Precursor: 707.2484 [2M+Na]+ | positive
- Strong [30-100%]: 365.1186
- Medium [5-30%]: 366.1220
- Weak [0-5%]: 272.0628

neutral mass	342.1292
formula	C18H16F2N4O
precursor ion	C36H32F4N8NaO2+
fragments	365.1186 C18H16F2N4NaO+
smiles	c1c(-c2ccccc2)nc2c(C(=O)NCC3CC3)cnn2c1C(F)F
instrument	Bruker timsTOF Pro 2
collision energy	60 eV
ccs	251.2
